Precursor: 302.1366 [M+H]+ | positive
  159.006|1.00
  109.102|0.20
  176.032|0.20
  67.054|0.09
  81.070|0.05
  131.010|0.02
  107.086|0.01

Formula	C15H18F3NO2
Smiles	CC1(CNC(=O)c2c(F)cc(F)cc2F)CCCCC1O
Name	2,4,6-trifluoro-N-[(2-hydroxy-1-methylcyclohexyl)methyl]benzamide
Instrument	Bruker timsTOF Pro 2
Collision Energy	40 eV
Ccs	163.8
